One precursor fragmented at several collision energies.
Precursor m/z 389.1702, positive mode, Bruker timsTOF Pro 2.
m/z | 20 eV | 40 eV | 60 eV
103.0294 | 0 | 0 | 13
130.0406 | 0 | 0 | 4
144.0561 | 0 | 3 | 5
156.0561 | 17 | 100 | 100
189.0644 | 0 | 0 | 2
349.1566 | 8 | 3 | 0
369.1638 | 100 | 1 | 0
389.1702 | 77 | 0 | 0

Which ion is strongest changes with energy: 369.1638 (C19H19F2N6+) at the low end, 156.0561 (C9H6N3+) at the high end.
1. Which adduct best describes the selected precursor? [M+H]+
2. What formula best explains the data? C19H19F3N6
3. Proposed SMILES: CN(Cc1cnc2ccc(C#N)cn12)CC1CCc2nc(C(F)(F)F)cn2C1
